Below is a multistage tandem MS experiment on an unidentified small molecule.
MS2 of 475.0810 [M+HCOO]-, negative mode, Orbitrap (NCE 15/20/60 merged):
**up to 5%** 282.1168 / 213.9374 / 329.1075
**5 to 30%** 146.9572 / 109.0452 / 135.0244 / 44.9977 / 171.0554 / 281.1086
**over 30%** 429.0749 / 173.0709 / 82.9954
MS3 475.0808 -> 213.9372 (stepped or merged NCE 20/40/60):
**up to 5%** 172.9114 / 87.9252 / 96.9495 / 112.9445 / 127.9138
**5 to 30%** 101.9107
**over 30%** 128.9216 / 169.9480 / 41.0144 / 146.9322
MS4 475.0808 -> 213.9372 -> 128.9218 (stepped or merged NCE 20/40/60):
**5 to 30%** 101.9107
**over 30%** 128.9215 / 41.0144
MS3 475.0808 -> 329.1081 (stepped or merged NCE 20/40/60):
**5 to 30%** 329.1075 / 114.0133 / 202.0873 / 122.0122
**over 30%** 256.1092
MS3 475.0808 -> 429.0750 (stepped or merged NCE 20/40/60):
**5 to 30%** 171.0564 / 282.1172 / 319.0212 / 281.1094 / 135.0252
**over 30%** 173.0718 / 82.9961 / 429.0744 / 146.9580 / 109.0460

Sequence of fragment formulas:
C22H20FN2O5S2- -(CH2O2)-> C21H18FN2O3S2-
1. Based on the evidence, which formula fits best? C21H19FN2O3S2
2. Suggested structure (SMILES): O=C(Cc1ccc(F)cc1)Nc1ccc2c(c1)N(S(=O)(=O)c1cccs1)CCC2
